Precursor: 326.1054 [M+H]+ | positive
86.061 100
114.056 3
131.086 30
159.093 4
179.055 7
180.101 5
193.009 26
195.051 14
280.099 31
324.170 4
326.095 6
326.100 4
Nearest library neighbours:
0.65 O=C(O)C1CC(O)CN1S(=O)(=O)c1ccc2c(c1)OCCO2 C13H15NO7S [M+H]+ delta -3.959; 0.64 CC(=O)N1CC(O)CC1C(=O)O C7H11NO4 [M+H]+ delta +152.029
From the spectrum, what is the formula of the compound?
C15H19NO5S
Top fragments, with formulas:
280.099 C14H18NO3S+, 131.086 C10H11+, 114.056 C5H8NO2+, 86.061 C4H8NO+
Identify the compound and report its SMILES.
O=S(=O)(NC1(C(=O)O)CCOC1)c1ccc2c(c1)CCCC2
MS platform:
Bruker timsTOF Pro 2
CE:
20 eV
Collision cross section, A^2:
172.1
